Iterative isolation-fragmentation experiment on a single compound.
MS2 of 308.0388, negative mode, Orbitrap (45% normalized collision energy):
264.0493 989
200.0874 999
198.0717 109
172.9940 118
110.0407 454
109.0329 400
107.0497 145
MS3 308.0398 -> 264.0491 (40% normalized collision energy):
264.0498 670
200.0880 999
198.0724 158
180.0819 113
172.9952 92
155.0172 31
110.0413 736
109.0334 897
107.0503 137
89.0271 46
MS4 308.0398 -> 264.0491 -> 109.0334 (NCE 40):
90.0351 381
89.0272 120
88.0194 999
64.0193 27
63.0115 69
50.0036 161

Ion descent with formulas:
C14H11FNO4S- -(CO2)-> C13H11FNO2S-
{"adduct": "[M-H]-", "formula": "C14H12FNO4S", "smiles": "c1(NS(=O)(=O)c2cccc(C)c2)ccc(C(=O)O)c(F)c1"}
